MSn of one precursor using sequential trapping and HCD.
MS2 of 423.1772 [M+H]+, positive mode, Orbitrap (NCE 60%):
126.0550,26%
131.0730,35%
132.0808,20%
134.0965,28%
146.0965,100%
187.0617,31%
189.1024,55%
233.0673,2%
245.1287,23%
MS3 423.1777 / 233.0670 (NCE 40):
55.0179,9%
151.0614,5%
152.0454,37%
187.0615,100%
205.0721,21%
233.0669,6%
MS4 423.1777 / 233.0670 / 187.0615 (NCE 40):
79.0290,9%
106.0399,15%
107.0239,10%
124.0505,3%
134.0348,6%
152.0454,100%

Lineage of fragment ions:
C21H23N6O4+, minus C11H14N2O gives C10H9N4O3+, minus CH2O2 gives C9H7N4O+
What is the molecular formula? C21H22N6O4. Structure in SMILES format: Cc1ccc(N2CCN(C(=O)CCC(=O)Nc3ccc4[nH]c(=O)[nH]c4n3)CC2=O)cc1.
